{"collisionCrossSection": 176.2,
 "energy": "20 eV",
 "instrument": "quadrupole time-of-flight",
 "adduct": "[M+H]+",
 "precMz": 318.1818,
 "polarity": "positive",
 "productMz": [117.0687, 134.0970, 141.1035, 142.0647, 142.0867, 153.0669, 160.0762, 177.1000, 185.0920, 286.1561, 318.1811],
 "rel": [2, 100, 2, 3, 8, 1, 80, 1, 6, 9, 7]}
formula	C17H23N3O3
smiles	C1CC(NC(=O)N2CCc3ccccc3C2)CCN1C(=O)OC
name	methyl 4-[(1,2,3,4-tetrahydroisoquinoline-2-carbonyl)amino]piperidine-1-carboxylate
